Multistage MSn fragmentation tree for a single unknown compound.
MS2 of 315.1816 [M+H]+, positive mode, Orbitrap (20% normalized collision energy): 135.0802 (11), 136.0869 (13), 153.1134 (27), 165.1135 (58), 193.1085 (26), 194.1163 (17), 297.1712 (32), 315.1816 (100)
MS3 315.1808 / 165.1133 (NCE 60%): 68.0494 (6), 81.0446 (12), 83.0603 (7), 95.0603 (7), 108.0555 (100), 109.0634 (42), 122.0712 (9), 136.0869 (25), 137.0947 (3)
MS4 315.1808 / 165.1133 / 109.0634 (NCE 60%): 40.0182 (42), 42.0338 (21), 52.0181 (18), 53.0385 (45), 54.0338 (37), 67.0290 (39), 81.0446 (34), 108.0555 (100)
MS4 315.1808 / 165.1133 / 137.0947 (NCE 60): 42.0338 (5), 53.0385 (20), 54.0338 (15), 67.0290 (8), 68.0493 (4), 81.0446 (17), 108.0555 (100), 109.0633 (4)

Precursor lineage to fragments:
C17H23N4O2+, minus C9H10O2 gives C8H13N4+, minus C3H6N gives C5H7N3+
C17H23N4O2+, minus C9H10O2 gives C8H13N4+, minus CH2N gives C7H11N3+
- Empirical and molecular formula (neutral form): C17H22N4O2
- Inferred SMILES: CCn1cc(C=NNC(=O)COc2cccc(C)c2C)c(C)n1
- Best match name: 2-(2,3-dimethylphenoxy)-N'-[(E)-(1-ethyl-3-methyl-1H-pyrazol-4-yl)methylidene]acetohydrazide
